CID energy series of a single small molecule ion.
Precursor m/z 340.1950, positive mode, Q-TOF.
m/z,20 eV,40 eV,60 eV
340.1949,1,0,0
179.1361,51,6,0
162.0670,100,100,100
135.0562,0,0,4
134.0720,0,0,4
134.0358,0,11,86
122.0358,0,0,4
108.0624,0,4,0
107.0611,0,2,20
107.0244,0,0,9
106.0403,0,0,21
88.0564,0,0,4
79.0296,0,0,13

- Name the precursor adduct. [M+H]+
- Main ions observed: 179.1361 C8H17F2N2+; 162.0670 C8H8N3O+; 134.0358 C6H4N3O+; 106.0403 C5H4N3+; 79.0296 C4H3N2+
- Which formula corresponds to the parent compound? C16H23F2N5O
- Structure, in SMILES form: CCC1CN(C(=O)Nc2cnc(C3CC3)nc2)CCN1CC(F)F
